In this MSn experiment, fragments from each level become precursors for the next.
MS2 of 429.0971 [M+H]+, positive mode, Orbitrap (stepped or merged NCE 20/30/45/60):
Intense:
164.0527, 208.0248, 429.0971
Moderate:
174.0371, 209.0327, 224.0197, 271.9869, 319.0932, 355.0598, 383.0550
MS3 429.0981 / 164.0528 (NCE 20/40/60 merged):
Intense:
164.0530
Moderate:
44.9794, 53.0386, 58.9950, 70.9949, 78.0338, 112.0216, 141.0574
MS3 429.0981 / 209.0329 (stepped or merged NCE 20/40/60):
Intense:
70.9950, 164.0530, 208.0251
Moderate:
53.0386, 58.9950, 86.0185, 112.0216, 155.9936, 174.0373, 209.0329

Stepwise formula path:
C18H25N2O4S3+, minus C8H14NO4S gives C10H11NS2+
Empirical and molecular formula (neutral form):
C18H24N2O4S3
Chemical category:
Piperidinecarboxylic acids and derivatives
Deduced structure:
CCOC(=O)C1CCCN(S(=O)(=O)c2cc(-c3nc(C)c(C)s3)sc2C)C1
Name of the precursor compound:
ETHYL 1-{[5-(4,5-DIMETHYL-1,3-THIAZOL-2-YL)-2-METHYLTHIOPHEN-3-YL]SULFONYL}PIPERIDINE-3-CARBOXYLATE
